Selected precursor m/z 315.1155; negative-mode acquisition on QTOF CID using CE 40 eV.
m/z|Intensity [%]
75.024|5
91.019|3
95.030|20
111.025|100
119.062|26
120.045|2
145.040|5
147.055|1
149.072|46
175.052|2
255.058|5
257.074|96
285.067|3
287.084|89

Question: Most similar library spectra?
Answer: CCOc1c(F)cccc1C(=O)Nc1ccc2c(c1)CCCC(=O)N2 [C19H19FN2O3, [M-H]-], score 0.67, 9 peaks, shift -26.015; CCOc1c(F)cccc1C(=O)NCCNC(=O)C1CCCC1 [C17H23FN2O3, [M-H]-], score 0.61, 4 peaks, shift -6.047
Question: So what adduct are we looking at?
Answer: [M-H]-
Question: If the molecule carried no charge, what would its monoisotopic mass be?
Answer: 316.1223
Question: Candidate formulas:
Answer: C18H21O3P (-0.2 ppm), C17H17FN2O3 (+1.4 ppm), C13H16N8S (+2.9 ppm), C11H26Cl2N4S (-8.7 ppm); 52 CHNOPSFCl formulas within 10 ppm
Question: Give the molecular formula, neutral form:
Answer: C17H17FN2O3
Question: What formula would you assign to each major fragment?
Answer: 287.084 C15H12FN2O3-, 257.074 C14H10FN2O2-, 149.072 C8H9N2O-, 119.062 C7H7N2-, 111.025 C6H4FO-
Question: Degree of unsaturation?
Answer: 10
Question: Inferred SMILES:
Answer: CCOc1c(F)cccc1C(=O)Nc1cnc2c(c1)COCC2
Question: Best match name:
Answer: 2-ethoxy-3-fluoro-N-{5H,7H,8H-pyrano[4,3-b]pyridin-3-yl}benzamide
